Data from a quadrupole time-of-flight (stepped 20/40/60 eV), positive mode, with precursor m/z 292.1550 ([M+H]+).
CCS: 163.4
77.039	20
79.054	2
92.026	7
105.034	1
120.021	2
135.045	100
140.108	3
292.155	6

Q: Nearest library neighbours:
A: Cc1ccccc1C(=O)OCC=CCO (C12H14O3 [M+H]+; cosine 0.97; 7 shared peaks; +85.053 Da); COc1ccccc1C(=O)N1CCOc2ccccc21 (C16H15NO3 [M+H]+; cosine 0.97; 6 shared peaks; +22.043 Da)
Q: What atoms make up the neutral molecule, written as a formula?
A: C16H21NO4
Q: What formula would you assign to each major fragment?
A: 135.045 C8H7O2+, 92.026 C6H4O+, 77.039 C6H5+
Q: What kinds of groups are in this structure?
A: carboxylic acid; amide; methoxy; benzene ring; piperidine
Q: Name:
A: 3-[1-(2-methoxybenzoyl)piperidin-2-yl]propanoic acid
Q: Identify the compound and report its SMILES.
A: COc1ccccc1C(=O)N1CCCCC1CCC(=O)O
